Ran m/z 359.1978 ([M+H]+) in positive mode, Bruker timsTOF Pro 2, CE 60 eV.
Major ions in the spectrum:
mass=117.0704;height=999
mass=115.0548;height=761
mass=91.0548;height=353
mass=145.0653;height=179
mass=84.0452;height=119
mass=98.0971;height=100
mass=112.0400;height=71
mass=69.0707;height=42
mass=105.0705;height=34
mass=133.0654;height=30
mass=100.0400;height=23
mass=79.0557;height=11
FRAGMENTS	145.0653 C10H9O+, 117.0704 C9H9+, 115.0548 C9H7+, 112.0400 C5H6NO2+, 98.0971 C6H12N+, 91.0548 C7H7+, 84.0452 C4H6NO+, 69.0707 C5H9+
FORMULA	C20H26N2O4
GROUPS	carboxylic acid, amide, lactam, benzene ring
SMILES	C1CCCC1N1CC(C(=O)NCC(Cc2ccccc2)C(=O)O)CC1=O
